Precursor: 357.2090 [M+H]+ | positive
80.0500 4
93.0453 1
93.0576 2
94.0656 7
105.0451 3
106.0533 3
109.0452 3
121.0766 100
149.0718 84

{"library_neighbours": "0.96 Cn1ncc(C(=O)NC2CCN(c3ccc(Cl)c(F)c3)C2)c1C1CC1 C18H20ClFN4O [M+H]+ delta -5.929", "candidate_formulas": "C12H27ClF2N8 (+0.6 ppm), C20H25FN4O (+1.4 ppm), C10H23F3N10O (+2.5 ppm), C16H33FO5S (-4.4 ppm), C20H28N4S (-4.9 ppm); 44 CHNOPSFCl formulas within 10 ppm", "formula": "C20H25FN4O", "rdbe": "10", "smiles": "Cn1ncc(C(=O)N2CCCN(Cc3ccc(F)cc3)CC2)c1C1CC1", "instrument": "Bruker timsTOF Pro 2", "collision_energy": "40 eV", "ccs": "183.7"}
